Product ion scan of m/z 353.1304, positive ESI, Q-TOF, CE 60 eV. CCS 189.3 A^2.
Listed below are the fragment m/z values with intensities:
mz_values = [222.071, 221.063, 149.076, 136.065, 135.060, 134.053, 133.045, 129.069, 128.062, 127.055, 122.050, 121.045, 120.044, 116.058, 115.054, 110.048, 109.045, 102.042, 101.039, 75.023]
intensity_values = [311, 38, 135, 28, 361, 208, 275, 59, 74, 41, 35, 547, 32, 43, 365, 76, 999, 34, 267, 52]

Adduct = [M+H]+
Formula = C20H17FN2O3
Smiles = CN1C(=O)c2ccc(NC(=O)C3(c4cccc(F)c4)CCC3)cc2C1=O
